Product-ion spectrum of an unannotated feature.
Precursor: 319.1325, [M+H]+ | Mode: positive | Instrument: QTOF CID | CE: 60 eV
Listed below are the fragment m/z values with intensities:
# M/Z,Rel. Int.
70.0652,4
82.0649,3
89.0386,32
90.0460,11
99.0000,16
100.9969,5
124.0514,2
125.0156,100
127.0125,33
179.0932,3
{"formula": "C16H19ClN4O", "groups": "tertiary amine; benzene ring; piperazine; aryl chloride", "name": "2-[(3-chlorophenyl)methoxy]-6-(4-methylpiperazin-1-yl)pyrazine", "smiles": "CN1CCN(c2cncc(OCc3cccc(Cl)c3)n2)CC1"}
